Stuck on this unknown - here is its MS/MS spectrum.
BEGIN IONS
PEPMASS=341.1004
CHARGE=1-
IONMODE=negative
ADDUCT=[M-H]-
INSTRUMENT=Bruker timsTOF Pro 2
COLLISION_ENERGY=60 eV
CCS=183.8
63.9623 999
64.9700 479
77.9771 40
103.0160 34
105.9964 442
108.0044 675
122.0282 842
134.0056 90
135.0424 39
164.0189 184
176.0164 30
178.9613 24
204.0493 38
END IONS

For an [M-H]- ion, the uncharged species has mass 341.1004 + 1.0073 = 342.1077 Da.
Note: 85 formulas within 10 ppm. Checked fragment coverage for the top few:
C15H22N2O3S2 +1.4 ppm, 99%
C12H23FN2O4S2 -1.9 ppm, 96%
C10H17F3N6O2S -2.6 ppm, 99%
C13H24FO5PS +3.1 ppm, 92%
C11H21F2N4O2PS -4.1 ppm, 98%
Fragment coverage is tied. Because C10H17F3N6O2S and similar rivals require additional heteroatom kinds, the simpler C15H22N2O3S2 is chosen (+1.4 ppm; RDBE 6).
Which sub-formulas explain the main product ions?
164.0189 C8H6NOS-, loss of C7H15NO2S
134.0056 C7H4NS-, loss of C8H17NO3S
122.0282 C3H8NO2S-, loss of C12H13NOS
108.0044 C6H4S-, loss of C9H17N2O3S
105.9964 C2H4NO2S-, loss of C13H17NOS
64.9700 HO2S-, loss of C15H20N2OS
63.9623 O2S-, loss of C15H21N2OS
Possible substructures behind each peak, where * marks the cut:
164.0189 *N(*)C(=O)c1ccc(SC)cc1
122.0282 *S(=O)(=O)NC(C)C
108.0044 *Sc1ccc(*)cc1
Structure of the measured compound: 1-[4-(methylsulfanyl)benzoyl]-N-(propan-2-yl)pyrrolidine-3-sulfonamide, C15H22N2O3S2, CSc1ccc(C(=O)N2CCC(S(=O)(=O)NC(C)C)C2)cc1.
